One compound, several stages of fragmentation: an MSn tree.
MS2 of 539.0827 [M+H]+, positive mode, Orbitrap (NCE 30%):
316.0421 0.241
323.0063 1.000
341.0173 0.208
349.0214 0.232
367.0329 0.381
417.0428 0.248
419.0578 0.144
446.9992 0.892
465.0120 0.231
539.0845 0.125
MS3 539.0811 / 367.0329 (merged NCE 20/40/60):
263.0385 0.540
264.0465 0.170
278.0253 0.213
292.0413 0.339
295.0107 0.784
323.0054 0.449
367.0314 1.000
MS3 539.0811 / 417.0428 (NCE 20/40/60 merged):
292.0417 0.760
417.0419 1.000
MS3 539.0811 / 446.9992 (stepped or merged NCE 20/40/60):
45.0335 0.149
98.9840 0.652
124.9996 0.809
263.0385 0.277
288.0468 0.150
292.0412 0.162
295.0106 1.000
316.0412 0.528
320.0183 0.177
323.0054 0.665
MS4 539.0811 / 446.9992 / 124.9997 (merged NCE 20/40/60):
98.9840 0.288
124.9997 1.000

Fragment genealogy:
C21H24N4O7PS2+, minus C4H10O2S gives C17H14N4O5PS+
C21H24N4O7PS2+, minus C4H12O2 gives C17H12N4O5PS2+, minus C15H6N4OS2 gives C2H6O4P+
1. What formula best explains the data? C21H23N4O7PS2
2. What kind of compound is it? Organoheterocyclic compounds > Diazanaphthalenes > Benzodiazines
3. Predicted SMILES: CC(C)(C)S(=O)(=O)c1cc2c(Nc3ccc4scnc4c3)ncnc2cc1OCCOP(=O)(O)O
